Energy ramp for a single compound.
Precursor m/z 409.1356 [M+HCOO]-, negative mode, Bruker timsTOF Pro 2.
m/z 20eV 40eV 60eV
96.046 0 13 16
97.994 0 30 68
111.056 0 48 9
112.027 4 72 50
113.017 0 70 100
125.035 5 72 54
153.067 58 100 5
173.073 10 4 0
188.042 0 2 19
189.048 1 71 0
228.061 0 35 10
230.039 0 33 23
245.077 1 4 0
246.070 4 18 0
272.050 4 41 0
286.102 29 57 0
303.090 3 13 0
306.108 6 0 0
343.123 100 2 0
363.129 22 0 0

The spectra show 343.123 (C17H19N4O2S-) as the strongest signal at low energy, with 113.017 (C4H5N2S-) taking its place at high energy.
Major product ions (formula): 363.129 C17H20FN4O2S-, 343.123 C17H19N4O2S-, 286.102 C15H16N3OS-, 272.050 C13H10N3O2S-, 246.070 C12H12N3OS-, 230.039 C11H8N3OS-, 189.048 C10H9N2S-, 173.073 C7H10FN2O2-. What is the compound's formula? C17H21FN4O2S. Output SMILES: CNC(=O)CN(CCCF)C(=O)c1cccc(-n2ccnc2SC)c1.
